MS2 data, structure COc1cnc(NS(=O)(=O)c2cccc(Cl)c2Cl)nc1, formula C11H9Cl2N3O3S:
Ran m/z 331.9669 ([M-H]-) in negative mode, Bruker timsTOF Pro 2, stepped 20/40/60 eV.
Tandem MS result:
<pre>
144.9615	174
148.9908	22
184.9673	33
208.9239	93
211.9789	21
217.0050	144
248.9293	292
252.9813	999
268.0045	963
281.9740	54
316.9425	502
331.9661	595
</pre>
CCS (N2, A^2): 178.3
